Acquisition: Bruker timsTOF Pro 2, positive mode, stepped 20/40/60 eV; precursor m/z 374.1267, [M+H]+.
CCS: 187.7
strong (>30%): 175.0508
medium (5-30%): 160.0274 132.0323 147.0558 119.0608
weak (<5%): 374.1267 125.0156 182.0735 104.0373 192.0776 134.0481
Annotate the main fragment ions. 175.0508 C9H7N2O2+, 147.0558 C8H7N2O+, 119.0608 C7H7N2+
Based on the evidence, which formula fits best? C19H20ClN3O3
Determine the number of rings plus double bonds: 11
Structure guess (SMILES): COc1cccc2c(C(=O)NC(C)(CO)Cc3ccc(Cl)cc3)cnn12
